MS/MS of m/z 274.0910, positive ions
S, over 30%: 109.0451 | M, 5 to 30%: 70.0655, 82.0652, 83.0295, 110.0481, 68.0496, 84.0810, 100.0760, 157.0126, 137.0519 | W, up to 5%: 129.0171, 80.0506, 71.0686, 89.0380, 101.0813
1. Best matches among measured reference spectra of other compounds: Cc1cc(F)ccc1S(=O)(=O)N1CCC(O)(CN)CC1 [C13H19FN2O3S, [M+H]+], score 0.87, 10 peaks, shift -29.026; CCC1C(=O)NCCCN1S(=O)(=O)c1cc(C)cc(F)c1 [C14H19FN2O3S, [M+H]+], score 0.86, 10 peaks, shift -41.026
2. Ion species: [M+H]+
3. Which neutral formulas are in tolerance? C12H16FNO3S (+0.8 ppm), C10H18F3NS2 (+1.6 ppm), C7H12ClN9O (-5.9 ppm); 28 CHNOPSFCl formulas within 10 ppm
4. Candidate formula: C12H16FNO3S
5. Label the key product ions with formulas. 109.0451 C7H6F+; 82.0652 C5H8N+; 70.0655 C4H8N+
6. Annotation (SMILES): Cc1cc(S(=O)(=O)N(CCO)C2CC2)ccc1F
7. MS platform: Bruker timsTOF Pro 2
8. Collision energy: 40 eV
9. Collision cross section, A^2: 155.0
